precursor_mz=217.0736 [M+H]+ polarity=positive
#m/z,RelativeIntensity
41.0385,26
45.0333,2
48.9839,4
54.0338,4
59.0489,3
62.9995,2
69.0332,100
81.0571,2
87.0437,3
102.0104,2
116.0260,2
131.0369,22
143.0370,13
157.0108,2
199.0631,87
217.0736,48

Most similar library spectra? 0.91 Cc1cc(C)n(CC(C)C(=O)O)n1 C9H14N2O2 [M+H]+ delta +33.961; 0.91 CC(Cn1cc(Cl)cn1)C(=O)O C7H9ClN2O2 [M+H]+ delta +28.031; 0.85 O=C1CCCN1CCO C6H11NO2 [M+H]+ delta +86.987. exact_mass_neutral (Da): 216.0666. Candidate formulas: C9H13ClN2O2 (-1.1 ppm), C7H9FN4O3 (+2.1 ppm), C5H11F3N4S (+3.1 ppm); 5 CHNOPSFCl formulas within 5 ppm. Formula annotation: C9H13ClN2O2. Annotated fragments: 199.0631 C9H12ClN2O+, 69.0332 C4H5O+, 41.0385 C3H5+. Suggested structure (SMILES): Cc1nn(CC(C)C(=O)O)c(C)c1Cl. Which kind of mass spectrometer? Orbitrap ID-X, MSn scans merged into one pseudo-MS2. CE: stepped or merged NCE 20/30/40/60.
